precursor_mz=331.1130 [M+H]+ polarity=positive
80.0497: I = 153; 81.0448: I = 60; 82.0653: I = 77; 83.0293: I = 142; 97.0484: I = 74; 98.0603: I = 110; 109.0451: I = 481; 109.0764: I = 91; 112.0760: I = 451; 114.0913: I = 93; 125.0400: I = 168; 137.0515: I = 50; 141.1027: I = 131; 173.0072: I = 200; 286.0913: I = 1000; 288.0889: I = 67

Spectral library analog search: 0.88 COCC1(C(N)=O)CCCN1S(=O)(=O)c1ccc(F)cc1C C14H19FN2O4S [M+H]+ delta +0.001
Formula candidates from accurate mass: C8H23N6O2PS2 (-1.3 ppm), C14H19FN2O4S (+2.3 ppm), C14H20ClFN4S (-7.3 ppm); 74 CHNOPSFCl formulas within 10 ppm
Elemental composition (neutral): C14H19FN2O4S
Report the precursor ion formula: C14H20FN2O4S+
Which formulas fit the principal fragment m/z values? 286.0913 C13H17FNO3S+; 112.0760 C6H10NO+; 109.0451 C7H6F+
In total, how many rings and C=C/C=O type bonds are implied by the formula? 6
Output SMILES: COCC1(C(N)=O)CCCN1S(=O)(=O)c1ccc(C)cc1F
Instrument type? Bruker timsTOF Pro 2
Which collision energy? stepped 20/40/60 eV
Collision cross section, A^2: 166.6
